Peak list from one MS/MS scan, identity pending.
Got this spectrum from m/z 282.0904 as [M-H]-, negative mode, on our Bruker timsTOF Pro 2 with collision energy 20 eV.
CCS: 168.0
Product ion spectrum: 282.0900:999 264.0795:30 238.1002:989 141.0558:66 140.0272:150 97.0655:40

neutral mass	283.0975
precursor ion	C14H17ClNO3-
fragments	264.0795 C14H15ClNO2-; 238.1002 C13H17ClNO-; 141.0558 C7H9O3-; 140.0272 C7H7ClN-; 97.0655 C6H9O-
formula	C14H18ClNO3
groups	carboxylic acid, amide, benzene ring, aryl chloride
smiles	Cc1ccc(NC(=O)CC(C)(C)CC(=O)O)cc1Cl
